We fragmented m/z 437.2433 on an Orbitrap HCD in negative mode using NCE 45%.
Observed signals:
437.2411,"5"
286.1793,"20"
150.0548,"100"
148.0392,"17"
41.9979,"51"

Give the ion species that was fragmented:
[M-H]-
MolecularFormula:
C26H34N2O4
Q: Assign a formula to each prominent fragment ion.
286.1793 C18H24NO2-; 150.0548 C8H8NO2-; 148.0392 C8H6NO2-; 41.9979 CNO-
Peaks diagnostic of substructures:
41.9979 = cyanate
List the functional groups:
amide; methoxy; benzene ring
Elucidated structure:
COc1ccc(C(=O)NCC2(C)CC(NC(=O)c3ccc(OC)cc3)CC(C)(C)C2)cc1
